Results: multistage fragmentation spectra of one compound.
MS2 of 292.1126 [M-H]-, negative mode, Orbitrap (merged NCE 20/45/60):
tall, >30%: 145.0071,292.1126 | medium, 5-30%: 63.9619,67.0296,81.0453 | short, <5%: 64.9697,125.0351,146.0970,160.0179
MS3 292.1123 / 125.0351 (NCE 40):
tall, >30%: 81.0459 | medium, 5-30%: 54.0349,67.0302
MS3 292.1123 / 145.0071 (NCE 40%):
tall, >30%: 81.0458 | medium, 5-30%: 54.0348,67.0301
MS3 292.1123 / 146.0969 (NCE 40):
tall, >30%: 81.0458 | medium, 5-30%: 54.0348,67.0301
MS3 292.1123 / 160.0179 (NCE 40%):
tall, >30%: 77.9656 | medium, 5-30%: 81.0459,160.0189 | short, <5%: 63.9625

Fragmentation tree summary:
C14H18N3O2S-, minus C10H13N gives C4H5N2O2S-
C14H18N3O2S-, minus C4H6N2O2S gives C10H12N-
C14H18N3O2S-, minus C10H12 gives C4H6N3O2S-
Suggest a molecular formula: C14H19N3O2S. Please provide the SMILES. Cc1cc(C)cc(C(C)NS(=O)(=O)c2cn(C)cn2)c1. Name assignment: N-[1-(3,5-dimethylphenyl)ethyl]-1-methyl-1H-imidazole-4-sulfonamide.
